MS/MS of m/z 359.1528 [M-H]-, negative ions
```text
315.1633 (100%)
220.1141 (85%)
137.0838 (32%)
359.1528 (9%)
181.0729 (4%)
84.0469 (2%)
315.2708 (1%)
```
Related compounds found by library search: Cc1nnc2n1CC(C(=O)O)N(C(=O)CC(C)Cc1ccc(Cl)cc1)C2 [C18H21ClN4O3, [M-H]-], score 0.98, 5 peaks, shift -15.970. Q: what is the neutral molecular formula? C18H21FN4O3. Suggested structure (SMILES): Cc1nnc2n1CC(C(=O)O)N(C(=O)CC(C)Cc1cccc(F)c1)C2. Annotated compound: 7-[4-(3-fluorophenyl)-3-methylbutanoyl]-3-methyl-5H,6H,7H,8H-[1,2,4]triazolo[4,3-a]pyrazine-6-carboxylic acid. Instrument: Bruker timsTOF Pro 2. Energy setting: 20 eV. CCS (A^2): 187.2.
